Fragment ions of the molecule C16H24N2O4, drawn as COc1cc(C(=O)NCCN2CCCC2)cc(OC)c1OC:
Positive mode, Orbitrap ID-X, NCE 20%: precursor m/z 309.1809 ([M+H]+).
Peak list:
+++, over 30%: 238.107 309.181
++, 5 to 30%: 213.139 222.113
+, up to 5%: 195.066
